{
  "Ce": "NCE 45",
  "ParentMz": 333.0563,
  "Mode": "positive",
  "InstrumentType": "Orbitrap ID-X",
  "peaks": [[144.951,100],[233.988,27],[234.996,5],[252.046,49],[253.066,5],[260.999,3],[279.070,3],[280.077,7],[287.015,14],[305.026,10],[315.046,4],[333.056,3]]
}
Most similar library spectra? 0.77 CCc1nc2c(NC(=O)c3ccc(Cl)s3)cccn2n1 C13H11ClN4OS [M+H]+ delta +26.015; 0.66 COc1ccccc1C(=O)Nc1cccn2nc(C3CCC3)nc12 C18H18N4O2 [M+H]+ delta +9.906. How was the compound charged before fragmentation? [M+H]+. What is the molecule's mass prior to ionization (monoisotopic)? 332.0499. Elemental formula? C15H13ClN4OS. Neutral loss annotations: H2O (water) to 315.046, C2H4 (ethylene) to 305.026. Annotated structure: O=C(Nc1cccn2c(C3CCC3)nnc12)c1ccc(Cl)s1. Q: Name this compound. 5-CHLORO-N-{3-CYCLOBUTYL-[1,2,4]TRIAZOLO[4,3-A]PYRIDIN-8-YL}THIOPHENE-2-CARBOXAMIDE.
